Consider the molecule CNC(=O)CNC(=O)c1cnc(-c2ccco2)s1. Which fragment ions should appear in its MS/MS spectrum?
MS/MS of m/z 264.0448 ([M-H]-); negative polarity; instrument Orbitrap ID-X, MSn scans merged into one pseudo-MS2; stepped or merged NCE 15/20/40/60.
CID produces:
TALL (over 30%): 41.9983 [CNO-], 56.9801, 113.0354 [C4H5N2O2-]
MEDIUM (5 to 30%): 150.0015 [C7H4NOS-]
SHORT (up to 5%): 264.0443 [C11H10N3O3S-]
